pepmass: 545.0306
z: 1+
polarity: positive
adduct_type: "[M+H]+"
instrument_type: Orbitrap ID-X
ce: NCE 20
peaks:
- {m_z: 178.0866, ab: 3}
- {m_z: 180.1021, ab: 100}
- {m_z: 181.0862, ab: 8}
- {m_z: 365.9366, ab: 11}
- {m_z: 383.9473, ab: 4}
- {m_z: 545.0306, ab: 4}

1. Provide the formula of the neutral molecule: C23H17Cl2F3N2O4S
2. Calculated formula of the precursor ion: C23H18Cl2F3N2O4S+
3. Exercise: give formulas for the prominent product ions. 365.9366 C13H5Cl2F3NO2S+; 180.1021 C10H14NO2+
4. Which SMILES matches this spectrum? COc1cc2c(cc1OC)CN(C(=O)c1c(Sc3c(Cl)cccc3Cl)cc(C(F)(F)F)[nH]c1=O)C2
